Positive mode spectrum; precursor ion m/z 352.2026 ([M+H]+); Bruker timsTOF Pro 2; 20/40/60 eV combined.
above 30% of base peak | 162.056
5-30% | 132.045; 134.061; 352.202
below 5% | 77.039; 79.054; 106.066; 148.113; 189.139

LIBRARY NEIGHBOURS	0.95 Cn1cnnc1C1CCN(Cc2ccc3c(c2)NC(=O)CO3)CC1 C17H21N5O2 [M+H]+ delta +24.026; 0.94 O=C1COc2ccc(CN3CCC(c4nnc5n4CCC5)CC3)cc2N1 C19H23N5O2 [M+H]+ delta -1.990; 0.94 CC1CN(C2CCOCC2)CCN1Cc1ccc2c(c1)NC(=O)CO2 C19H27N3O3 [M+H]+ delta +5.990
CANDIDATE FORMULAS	C14H25N9S (-0.1 ppm), C21H25N3O2 (+1.8 ppm), C20H30ClNO2 (-3.4 ppm), C16H31FNO4P (-6.1 ppm); 33 CHNOPSFCl formulas within 10 ppm
FORMULA	C21H25N3O2
DIAGNOSTIC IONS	77.039 = phenyl
SMILES	Cc1ccc(C)c(N2CCN(Cc3ccc4c(c3)NC(=O)CO4)CC2)c1
NAME	6-{[4-(2,5-dimethylphenyl)piperazin-1-yl]methyl}-3,4-dihydro-2H-1,4-benzoxazin-3-one
